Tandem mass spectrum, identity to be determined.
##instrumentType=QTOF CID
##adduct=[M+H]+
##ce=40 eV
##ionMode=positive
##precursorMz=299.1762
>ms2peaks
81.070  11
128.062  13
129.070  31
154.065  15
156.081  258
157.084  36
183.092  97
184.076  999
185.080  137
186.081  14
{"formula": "C18H22N2O2", "smiles": "Cc1cc(C(=O)NCC2CCCC2O)c2nccc(C)c2c1"}
